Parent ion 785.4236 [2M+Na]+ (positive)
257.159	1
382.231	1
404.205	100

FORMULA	C21H27N5O2
PRECURSOR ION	C42H54N10NaO4+
INSTRUMENT	Bruker timsTOF Pro 2
COLLISION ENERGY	40 eV
CCS	285.0
